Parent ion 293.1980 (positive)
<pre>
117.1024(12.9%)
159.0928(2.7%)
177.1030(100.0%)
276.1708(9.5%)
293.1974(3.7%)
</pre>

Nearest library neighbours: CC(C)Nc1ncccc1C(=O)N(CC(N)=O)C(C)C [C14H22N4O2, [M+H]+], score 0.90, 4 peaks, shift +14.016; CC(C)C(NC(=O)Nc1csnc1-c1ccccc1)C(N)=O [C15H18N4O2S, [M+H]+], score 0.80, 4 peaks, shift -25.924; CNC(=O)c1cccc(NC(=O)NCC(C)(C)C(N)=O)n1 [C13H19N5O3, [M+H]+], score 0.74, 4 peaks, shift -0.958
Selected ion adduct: [M+H]+
Neutral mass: 292.1899
Molecular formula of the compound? C15H24N4O2
Annotated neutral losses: H3N (ammonia) to 276.1708
Any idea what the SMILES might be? C(C(N)=O)N(C(=O)c1c[nH]nc1C1CCCCC1)C(C)C
Instrument: Bruker timsTOF Pro 2
Energy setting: 20 eV
CCS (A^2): 173.4
